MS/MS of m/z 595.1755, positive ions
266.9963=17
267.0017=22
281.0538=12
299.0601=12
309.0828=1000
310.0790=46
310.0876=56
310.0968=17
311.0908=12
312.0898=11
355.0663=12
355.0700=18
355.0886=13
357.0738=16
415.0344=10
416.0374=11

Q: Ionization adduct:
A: [2M+Na]+
Q: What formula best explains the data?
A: C13H13F3N2O2
Q: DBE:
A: 7
Q: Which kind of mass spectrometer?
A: Bruker timsTOF Pro 2
Q: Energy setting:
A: 20/40/60 eV combined
Q: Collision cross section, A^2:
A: 219.2
